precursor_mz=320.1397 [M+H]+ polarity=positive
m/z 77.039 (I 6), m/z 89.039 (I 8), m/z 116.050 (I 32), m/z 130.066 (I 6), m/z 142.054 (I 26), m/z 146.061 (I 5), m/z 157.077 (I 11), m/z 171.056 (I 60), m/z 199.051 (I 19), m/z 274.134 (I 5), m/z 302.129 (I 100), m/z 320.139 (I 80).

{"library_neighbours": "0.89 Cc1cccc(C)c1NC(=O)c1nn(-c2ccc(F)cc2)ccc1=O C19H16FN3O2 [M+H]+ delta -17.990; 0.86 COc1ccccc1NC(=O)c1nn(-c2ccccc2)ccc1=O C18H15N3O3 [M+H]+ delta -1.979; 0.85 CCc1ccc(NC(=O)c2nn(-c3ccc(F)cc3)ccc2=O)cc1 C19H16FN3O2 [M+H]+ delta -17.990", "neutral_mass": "319.1321", "candidate_formulas": "C12H22F4NO2P (0.0 ppm), C19H17N3O2 (+1.1 ppm), C9H24ClFN5O2P (-5.0 ppm), C12H22FN5S2 (+7.4 ppm), C13H25ClF3NS (-7.6 ppm); 43 CHNOPSFCl formulas within 10 ppm", "formula": "C19H17N3O2", "precursor_ion": "C19H18N3O2+", "smiles": "Cc1ccc(C)c(NC(=O)c2nn(-c3ccccc3)ccc2=O)c1", "name": "N-(2,5-dimethylphenyl)-4-oxo-1-phenyl-1,4-dihydropyridazine-3-carboxamide", "instrument": "Bruker timsTOF Pro 2", "collision_energy": "stepped 20/40/60 eV", "ccs": "179.1"}
